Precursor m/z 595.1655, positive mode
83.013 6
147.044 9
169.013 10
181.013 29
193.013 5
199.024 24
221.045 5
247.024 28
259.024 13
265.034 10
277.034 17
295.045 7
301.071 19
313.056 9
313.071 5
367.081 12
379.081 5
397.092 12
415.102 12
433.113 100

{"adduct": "[M+H-H2O]+", "formula": "C27H32O16", "class": "Organooxygen compounds / Carbohydrates and carbohydrate conjugates", "np_class": "Shikimates and Phenylpropanoids / Flavonoids / Chalcones", "groups": "ketone; phenol; alcohol; benzene ring", "smiles": "O=C1C(=C(O)C=Cc2ccc(O)cc2)C(O)=C(C2OC(CO)C(O)C(O)C2O)C(=O)C1(O)C1OC(CO)C(O)C(O)C1O", "name": "Hydroxysafflor Yellow A", "reported_from": "Carthamus tinctorius", "instrument": "Orbitrap ID-X, MSn scans merged into one pseudo-MS2", "collision_energy": "stepped or merged NCE 15/20/40/60"}
